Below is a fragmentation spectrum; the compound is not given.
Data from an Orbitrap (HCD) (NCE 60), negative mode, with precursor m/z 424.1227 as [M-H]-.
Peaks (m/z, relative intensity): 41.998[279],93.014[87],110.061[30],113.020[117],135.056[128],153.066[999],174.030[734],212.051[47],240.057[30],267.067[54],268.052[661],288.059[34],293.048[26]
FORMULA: C21H17F2N5O3
SMILES: CC(C)c1cc(=O)nc(-n2nc(-c3ccco3)cc2NC(=O)c2ccc(F)cc2F)[nH]1
